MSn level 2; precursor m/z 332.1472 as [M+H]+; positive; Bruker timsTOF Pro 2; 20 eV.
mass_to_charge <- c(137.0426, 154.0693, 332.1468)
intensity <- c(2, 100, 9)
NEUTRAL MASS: 331.1388
FORMULA: C14H25N3O2S2
SMILES: N1(S(=O)(=O)CC)CCN(Cc2cnc(C(C)(C)C)s2)CC1
